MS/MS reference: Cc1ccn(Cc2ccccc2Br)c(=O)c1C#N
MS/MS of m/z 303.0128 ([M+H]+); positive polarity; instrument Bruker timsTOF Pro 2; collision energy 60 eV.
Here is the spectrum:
{"mz": [89.039, 90.047, 168.965],
 "intensity": [82, 100, 54]}
